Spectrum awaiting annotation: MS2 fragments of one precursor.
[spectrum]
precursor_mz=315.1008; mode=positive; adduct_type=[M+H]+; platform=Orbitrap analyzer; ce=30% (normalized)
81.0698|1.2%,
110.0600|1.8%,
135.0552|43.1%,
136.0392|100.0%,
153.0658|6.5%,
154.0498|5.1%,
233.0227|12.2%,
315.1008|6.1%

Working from [M+H]+: M = 315.1008 - 1.0073 = 314.0935 Da.
Elemental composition C13H18N2O5S (-0.4 ppm, RDBE 6), picked from 29 formulas within 5 ppm.
Identify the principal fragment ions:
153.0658 C7H9N2O2+, loss of C6H10O3S
136.0392 C7H6NO2+, loss of C6H13NO3S
135.0552 C7H7N2O+, loss of C6H12O4S
Substructures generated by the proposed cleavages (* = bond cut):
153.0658 *NC(=O)c1ccc(=O)n(C)c1
136.0392 *C(=O)c1ccc(=O)n(C)c1
Confirmed: Cn1cc(C(=O)NS(=O)(=O)CC2CCCCO2)ccc1=O (C13H18N2O5S).
